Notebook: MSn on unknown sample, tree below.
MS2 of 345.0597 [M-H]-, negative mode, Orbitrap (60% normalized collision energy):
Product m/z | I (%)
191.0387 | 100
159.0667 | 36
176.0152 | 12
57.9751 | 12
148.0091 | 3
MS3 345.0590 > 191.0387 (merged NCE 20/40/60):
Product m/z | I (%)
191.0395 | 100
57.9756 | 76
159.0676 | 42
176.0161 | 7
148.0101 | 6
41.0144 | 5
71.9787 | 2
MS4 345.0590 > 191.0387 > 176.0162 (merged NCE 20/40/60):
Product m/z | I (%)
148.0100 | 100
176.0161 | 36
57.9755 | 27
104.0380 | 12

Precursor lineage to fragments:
C14H13N6OS2- -(C6H6N2OS)-> C8H7N4S- -(CH3)-> C7H4N4S-
FORMULA: C14H14N6OS2
SMILES: CC(=O)Nc1nc(CSc2nnc(-c3ccncc3)n2C)cs1
NAME: N-[4-({[4-methyl-5-(pyridin-4-yl)-4H-1,2,4-triazol-3-yl]sulfanyl}methyl)-1,3-thiazol-2-yl]acetamide
